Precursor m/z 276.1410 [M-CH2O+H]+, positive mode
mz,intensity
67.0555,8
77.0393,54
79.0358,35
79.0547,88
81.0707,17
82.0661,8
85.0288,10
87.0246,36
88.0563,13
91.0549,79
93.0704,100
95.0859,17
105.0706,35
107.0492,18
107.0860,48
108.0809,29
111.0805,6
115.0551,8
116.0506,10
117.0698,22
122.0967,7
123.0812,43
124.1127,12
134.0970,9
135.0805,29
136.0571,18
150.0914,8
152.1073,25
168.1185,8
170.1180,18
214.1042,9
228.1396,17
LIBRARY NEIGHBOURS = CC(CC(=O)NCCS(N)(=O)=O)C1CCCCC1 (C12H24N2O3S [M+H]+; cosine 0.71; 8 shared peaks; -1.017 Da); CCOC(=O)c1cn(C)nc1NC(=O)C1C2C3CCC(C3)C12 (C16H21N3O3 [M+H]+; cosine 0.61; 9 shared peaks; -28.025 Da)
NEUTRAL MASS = 305.1439
CANDIDATE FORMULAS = C7H21F2N7O2S (-0.9 ppm), C14H21F2NO4 (+1.4 ppm), C7H18F3N7O3 (+6.4 ppm); 24 CHNOPSFCl formulas within 10 ppm
FORMULA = C14H21F2NO4
FRAGMENTS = 107.0860 C8H11+; 93.0704 C7H9+; 91.0549 C4H8FO+; 87.0246 C4H4FO+; 79.0547 C6H7+
GROUPS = carboxylic acid, amide, piperidine
SMILES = O=C(O)C1CCC(C2CCN(C(=O)C(F)(F)CC)CC2)O1
INSTRUMENT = Bruker timsTOF Pro 2
COLLISION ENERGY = 40 eV
CCS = 154.3
